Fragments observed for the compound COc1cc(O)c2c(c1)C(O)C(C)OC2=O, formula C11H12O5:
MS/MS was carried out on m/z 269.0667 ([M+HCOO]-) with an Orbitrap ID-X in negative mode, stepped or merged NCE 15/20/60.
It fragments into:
44.9978 ... 100 "CHO2-"
120.0214 ... 14 "C7H4O2-"
164.0113 ... 17 "C8H4O4-"
223.0602 ... 64 "C11H11O5-"
